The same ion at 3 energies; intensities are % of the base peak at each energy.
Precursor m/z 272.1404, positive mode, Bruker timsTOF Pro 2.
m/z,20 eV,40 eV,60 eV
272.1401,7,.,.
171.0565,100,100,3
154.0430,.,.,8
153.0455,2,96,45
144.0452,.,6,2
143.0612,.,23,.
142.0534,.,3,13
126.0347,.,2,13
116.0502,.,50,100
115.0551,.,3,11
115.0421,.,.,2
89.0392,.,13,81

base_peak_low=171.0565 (C10H7N2O+); base_peak_high=116.0502 (C8H6N+)
Q: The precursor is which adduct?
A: [M+H]+
Q: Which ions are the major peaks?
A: 171.0565 C10H7N2O+; 153.0455 C10H5N2+; 143.0612 C9H7N2+; 142.0534 C9H6N2+; 126.0347 C9H4N+; 116.0502 C8H6N+; 89.0392 C7H5+
Q: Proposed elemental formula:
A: C15H17N3O2
Q: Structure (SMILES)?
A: c1cccc(C(=O)NCC2CCCO2)c1-c1cn[nH]c1
